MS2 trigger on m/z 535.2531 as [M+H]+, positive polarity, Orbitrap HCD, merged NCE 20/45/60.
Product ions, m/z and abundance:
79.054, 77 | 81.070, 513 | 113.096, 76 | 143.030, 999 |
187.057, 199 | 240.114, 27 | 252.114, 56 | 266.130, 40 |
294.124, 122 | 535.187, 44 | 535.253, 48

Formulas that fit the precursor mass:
C24H42F4O4S2 (-0.5 ppm), C18H44ClN8O2PS2 (+0.6 ppm), C24H46Cl2F2N2S2 (+2.0 ppm), C30H32F2N4O3 (+3.0 ppm), C20H39ClN10OS2 (+3.7 ppm); 169 CHNOPSFCl formulas within 5 ppm
Which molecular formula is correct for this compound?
C30H32F2N4O3
What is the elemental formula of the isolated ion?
C30H33F2N4O3+
Label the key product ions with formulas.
113.096 C7H13O+; 81.070 C6H9+; 79.054 C6H7+
Predicted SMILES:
COC1CCC(n2c(C3CCCC(=O)N3c3ccc(F)c(F)c3)nc3cc(-c4c(C)noc4C)ccc32)CC1
Record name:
Inobrodib
